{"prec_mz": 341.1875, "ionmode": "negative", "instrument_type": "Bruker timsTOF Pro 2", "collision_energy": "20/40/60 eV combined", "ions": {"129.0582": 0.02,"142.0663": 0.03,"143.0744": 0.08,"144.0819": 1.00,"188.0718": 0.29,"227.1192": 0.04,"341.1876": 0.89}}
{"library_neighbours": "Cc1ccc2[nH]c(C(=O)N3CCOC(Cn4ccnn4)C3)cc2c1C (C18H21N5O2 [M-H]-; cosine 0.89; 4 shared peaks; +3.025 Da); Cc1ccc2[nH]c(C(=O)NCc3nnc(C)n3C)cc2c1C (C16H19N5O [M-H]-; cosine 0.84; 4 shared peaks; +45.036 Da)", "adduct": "[M-H]-", "neutral_mass": "342.1943", "candidate_formulas": "C20H26N2O3 (+1.3 ppm), C15H29F3N2OS (-1.4 ppm), C17H27FN2O4 (-2.1 ppm), C15H24F2N6O (-9.3 ppm); 38 CHNOPSFCl formulas within 10 ppm", "formula": "C20H26N2O3", "smiles": "Cc1ccc2[nH]c(C(=O)N3CC(C)OC4(CCOCC4)C3)cc2c1C"}
